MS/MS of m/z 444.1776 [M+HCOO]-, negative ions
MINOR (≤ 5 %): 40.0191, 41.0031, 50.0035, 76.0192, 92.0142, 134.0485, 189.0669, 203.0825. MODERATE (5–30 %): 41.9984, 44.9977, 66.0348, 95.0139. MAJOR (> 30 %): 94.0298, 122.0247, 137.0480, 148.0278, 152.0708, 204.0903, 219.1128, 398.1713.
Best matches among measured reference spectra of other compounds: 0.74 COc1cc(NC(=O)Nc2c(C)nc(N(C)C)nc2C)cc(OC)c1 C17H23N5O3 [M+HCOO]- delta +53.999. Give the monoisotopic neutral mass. 399.1794. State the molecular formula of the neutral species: C21H25N3O5. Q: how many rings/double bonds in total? 11. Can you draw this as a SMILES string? COc1cccc(NC(=O)Nc2ccc3c(c2)N(C)C(=O)C(C)(C)CO3)c1OC. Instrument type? Orbitrap ID-X, MSn scans merged into one pseudo-MS2. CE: merged NCE 15/20/40/60.
